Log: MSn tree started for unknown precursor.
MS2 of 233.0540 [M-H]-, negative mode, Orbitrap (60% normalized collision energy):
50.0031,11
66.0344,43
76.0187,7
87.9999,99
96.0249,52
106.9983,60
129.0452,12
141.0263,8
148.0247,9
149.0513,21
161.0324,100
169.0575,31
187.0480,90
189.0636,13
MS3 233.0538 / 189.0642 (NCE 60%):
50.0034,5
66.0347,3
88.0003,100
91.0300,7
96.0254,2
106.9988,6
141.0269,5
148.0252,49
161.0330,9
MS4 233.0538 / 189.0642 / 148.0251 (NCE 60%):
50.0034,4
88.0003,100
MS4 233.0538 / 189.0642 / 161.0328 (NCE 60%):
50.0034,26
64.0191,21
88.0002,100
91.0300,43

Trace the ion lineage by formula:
C9H8F3N2O2-, minus CO2 gives C8H8F3N2-, minus C3H5 gives C5H3F3N2-
C9H8F3N2O2-, minus CO2 gives C8H8F3N2-, minus C2H4 gives C6H4F3N2-
1. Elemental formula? C9H9F3N2O2
2. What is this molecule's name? 2-(trifluoromethyl)-5H,6H,7H,8H-imidazo[1,2-a]pyridine-3-carboxylic acid
3. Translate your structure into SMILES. O=C(O)c1c(C(F)(F)F)nc2n1CCCC2
